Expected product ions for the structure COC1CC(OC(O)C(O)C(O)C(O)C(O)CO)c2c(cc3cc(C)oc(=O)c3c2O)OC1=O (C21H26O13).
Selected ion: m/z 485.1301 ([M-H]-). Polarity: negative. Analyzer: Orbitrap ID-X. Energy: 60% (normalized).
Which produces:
159.045 , 56 "C10H7O2-"
185.060 , 22 "C12H9O2-"
187.040 , 79 "C11H7O3-"
201.055 , 298 "C12H9O3-"
203.034 , 24 "C11H7O4-"
215.034 , 21 "C12H7O4-"
217.050 , 289 "C12H9O4-"
229.050 , 999 "C13H9O4-"
231.065 , 110 "C13H11O4-"
261.075 , 37 "C14H13O5-"
